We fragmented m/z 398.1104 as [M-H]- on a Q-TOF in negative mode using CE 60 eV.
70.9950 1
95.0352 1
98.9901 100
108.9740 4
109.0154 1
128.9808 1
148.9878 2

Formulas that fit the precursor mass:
C16H19F2N5O3S (0.0 ppm), C13H20ClF6N3O2 (+7.1 ppm), C24H18FN3S (-7.2 ppm), C14H23ClFN3O7 (-8.0 ppm); 154 CHNOPSFCl formulas within 10 ppm
Give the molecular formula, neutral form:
C16H19F2N5O3S
Report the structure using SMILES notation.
O=C(Nc1ncn(CC(=O)N2CCCCCC2)n1)c1sccc1OC(F)F
